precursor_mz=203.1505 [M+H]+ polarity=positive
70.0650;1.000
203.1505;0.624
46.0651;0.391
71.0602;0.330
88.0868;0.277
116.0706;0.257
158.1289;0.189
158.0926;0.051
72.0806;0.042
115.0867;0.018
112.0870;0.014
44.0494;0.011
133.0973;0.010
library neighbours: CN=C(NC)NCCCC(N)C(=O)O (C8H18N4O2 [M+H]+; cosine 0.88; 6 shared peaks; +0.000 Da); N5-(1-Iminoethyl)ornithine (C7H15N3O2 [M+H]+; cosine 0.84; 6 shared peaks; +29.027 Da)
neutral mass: 202.1430
candidate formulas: C8H18N4O2 (+1.2 ppm)
formula: C8H18N4O2
fragments: 116.0706 C5H10NO2+, 88.0868 C3H10N3+, 71.0602 C3H7N2+, 70.0650 C4H8N+, 46.0651 C2H8N+
class: Amino acids, peptides, and analogues
np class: Amino acids and Peptides / Small peptides
smiles: CN(C)C(N)=NCCCC(N)C(=O)O
name: (2S)-2-amino-5-[(N,N-dimethylcarbamimidoyl)amino]pentanoic acid
reported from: Vicia faba, Caenorhabditis elegans
instrument: Orbitrap ID-X
collision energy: NCE 20/30/60 merged
